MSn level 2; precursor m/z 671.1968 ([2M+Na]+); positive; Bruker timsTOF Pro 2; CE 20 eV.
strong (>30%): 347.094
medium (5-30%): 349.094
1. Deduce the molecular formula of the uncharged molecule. C17H16N4OS
2. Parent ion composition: C34H32N8NaO2S2+
3. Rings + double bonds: 12
